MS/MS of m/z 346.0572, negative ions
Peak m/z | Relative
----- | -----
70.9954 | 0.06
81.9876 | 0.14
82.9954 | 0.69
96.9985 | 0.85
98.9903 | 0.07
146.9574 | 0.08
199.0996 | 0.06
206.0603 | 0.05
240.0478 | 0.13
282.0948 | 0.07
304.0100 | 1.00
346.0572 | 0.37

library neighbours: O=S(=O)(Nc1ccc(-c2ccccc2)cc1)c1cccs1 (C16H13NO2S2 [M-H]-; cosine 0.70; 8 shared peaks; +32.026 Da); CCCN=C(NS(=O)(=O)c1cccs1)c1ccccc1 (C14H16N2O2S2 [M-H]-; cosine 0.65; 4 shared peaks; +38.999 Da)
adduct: [M-H]-
formula: C17H17NO3S2
fragments: 304.0100 C14H10NO3S2-; 199.0996 C13H13NO-; 146.9574 C4H3O2S2-; 82.9954 C4H3S-; 81.9876 C4H2S-
rdbe: 10
smiles: CC1CCc2oc3ccc(NS(=O)(=O)c4cccs4)cc3c2C1
name: N-(8-methyl-6,7,8,9-tetrahydrodibenzofuran-2-yl)thiophene-2-sulfonamide
instrument: Orbitrap ID-X
collision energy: 60% (normalized)
